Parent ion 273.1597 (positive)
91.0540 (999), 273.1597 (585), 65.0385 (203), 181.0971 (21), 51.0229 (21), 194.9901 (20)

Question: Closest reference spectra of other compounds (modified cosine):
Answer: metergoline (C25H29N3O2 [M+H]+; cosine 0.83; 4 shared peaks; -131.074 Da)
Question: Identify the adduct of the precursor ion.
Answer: [M+H]+
Question: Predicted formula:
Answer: C16H20N2O2
Question: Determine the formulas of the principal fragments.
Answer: 91.0540 C7H7+, 65.0385 C5H5+
Question: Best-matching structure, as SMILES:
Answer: C1(=O)CC2(CCN(Cc3ccccc3)CC2)CC(=O)N1
Question: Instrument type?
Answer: Orbitrap ID-X, MSn scans merged into one pseudo-MS2
Question: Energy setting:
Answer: stepped or merged NCE 20/30/40/60
